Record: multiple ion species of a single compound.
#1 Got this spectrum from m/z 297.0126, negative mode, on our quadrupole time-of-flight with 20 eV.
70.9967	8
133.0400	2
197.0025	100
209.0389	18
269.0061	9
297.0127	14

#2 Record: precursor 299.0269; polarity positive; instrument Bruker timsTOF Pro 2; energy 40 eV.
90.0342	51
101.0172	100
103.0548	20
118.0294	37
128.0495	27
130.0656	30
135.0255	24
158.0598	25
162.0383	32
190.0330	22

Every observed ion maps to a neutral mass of 298.0199 from 297.0126 as [M-H]-, 298.0196 from 299.0269 as [M+H]+.
Question: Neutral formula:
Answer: C10H10N4O3S2
Question: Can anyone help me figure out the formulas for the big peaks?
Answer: from the [M-H]- precursor, 197.0025 C7H5N2O3S-
Question: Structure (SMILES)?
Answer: Cc1nnsc1C(=O)Nc1ccc(S(N)(=O)=O)cc1
